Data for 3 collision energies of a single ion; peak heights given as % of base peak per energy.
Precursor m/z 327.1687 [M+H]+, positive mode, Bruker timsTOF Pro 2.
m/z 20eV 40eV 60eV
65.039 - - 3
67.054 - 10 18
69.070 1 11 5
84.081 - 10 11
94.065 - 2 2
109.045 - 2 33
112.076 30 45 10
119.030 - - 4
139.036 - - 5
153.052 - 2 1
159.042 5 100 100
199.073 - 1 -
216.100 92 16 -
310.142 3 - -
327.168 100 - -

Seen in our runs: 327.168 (C17H22F3N2O+) tops the low-energy scan, 159.042 (C8H6F3+) tops the high-energy scan.
FRAGMENTS: 216.100 C11H13F3N+, 159.042 C8H6F3+, 112.076 C6H10NO+, 109.045 C7H6F+, 84.081 C5H10N+, 69.070 C5H9+, 67.054 C5H7+
FORMULA: C17H21F3N2O
SMILES: NC1CCC(C(=O)N(Cc2ccc(C(F)(F)F)cc2)C2CC2)C1
NAME: 3-amino-N-cyclopropyl-N-{[4-(trifluoromethyl)phenyl]methyl}cyclopentane-1-carboxamide
